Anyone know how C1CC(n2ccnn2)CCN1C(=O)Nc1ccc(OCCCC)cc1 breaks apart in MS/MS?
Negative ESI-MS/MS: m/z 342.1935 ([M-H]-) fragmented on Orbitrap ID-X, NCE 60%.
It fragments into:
    41.998|4 CNO-
    68.025|53 C2H2N3-
    78.034|2 C5H4N-
    106.029|4 C6H4NO-
    107.037|4
    118.029|16 C7H4NO-
    123.092|6 C7H11N2-
    134.024|100
    146.061|3 C9H8NO-
    160.076|3 C10H10NO-
    170.060|3
    172.076|17
    213.103|2 C13H13N2O-
    241.108|15 C13H13N4O-
    285.121|2
